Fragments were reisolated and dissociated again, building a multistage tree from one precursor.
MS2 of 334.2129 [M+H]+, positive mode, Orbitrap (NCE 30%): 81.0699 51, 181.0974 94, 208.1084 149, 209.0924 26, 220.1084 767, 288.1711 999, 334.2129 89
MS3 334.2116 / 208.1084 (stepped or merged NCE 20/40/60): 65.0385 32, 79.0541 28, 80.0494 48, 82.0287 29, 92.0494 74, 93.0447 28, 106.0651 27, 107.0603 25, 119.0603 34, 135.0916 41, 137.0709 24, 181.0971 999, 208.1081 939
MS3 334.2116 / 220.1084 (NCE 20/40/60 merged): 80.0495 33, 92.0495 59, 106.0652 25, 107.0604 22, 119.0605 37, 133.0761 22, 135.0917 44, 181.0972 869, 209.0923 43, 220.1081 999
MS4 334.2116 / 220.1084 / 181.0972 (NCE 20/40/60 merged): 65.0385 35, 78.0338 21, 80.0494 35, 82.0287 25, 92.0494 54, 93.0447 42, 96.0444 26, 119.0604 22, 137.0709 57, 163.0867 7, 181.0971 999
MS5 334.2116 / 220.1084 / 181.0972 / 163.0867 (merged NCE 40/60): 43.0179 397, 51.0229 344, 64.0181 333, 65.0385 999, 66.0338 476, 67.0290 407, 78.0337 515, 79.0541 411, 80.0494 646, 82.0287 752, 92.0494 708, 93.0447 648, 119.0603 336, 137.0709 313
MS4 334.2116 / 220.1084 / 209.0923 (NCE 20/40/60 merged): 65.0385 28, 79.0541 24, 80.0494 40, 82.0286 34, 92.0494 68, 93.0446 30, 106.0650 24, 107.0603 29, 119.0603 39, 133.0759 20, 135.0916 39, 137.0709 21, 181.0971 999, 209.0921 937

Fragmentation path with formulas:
C18H28N3O3+, minus C8H14O gives C10H14N3O2+
C18H28N3O3+, minus C7H14O gives C11H14N3O2+, minus C2HN gives C9H13N2O2+, minus H2O gives C9H11N2O+
- Which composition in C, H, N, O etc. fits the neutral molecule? C18H27N3O3
- Structural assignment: CCOC1(C)CCN(C(=O)c2cc(N3CCOCC3)ccn2)CC1
